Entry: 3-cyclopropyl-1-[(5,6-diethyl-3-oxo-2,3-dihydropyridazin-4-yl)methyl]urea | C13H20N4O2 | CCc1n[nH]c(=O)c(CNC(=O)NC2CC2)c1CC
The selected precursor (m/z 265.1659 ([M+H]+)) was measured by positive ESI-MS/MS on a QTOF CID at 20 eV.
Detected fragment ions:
pk 137.1083 5 <C8H13N2+>
pk 165.1033 100 <C9H13N2O+>
pk 182.1297 65 <C9H16N3O+>
pk 208.1090 70 <C10H14N3O2+>
Collision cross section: 161.7
